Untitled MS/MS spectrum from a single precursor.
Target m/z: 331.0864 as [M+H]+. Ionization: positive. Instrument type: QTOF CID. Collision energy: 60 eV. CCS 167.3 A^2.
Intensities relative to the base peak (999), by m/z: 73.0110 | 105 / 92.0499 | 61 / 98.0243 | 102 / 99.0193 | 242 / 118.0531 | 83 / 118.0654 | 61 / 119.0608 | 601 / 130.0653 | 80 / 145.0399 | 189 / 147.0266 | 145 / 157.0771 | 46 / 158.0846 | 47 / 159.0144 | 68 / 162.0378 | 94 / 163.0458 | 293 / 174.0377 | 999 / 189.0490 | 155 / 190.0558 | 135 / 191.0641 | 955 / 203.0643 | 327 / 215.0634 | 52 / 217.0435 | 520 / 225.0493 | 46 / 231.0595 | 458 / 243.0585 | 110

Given [M+H]+, one obtains M = 331.0864 - 1.0073 = 330.0791 Da.
10 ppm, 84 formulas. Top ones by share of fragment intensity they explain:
C15H14N4O3S +1.4 ppm, 99%
C12H15FN4O4S -2.1 ppm, 98%
C13H19N2O4PS -3.6 ppm, 97%
C9H15N8O2PS +4.5 ppm, 97%
C12H12F2N4O5 +4.7 ppm, 85%
Result: C15H14N4O3S (+1.4 ppm, RDBE 11). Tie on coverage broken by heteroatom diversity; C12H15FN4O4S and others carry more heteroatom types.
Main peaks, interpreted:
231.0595 C12H11N2OS+, loss of C3H4N2O2
217.0435 C11H9N2OS+, loss of C4H6N2O2
203.0643 C11H11N2S+, loss of C4H4N2O3
191.0641 C10H11N2S+, loss of C5H4N2O3
174.0377 C10H8NS+, loss of C5H7N3O3
Cleavage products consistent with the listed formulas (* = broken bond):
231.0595 *CC(=O)Nc1cccc(-c2nc(C)cs2)c1
217.0435 *C(=O)Nc1cccc(-c2nc(C)cs2)c1
191.0641 *Nc1cccc(-c2nc(C)cs2)c1
174.0377 *c1cccc(-c2nc(C)cs2)c1
In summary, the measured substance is Cc1csc(-c2cccc(NC(=O)CC3NC(=O)NC3=O)c2)n1, of composition C15H14N4O3S.
